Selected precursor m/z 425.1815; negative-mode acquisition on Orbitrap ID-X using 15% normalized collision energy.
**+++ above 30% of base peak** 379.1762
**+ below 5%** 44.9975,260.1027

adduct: [M+HCOO]-
formula: C21H24N4O3
precursor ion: C22H25N4O5-
fragments: 379.1762 C21H23N4O3-
smiles: O=C(CCNC(=O)C1CC(=O)N(Cc2ccccc2)C1)NCc1cccnc1
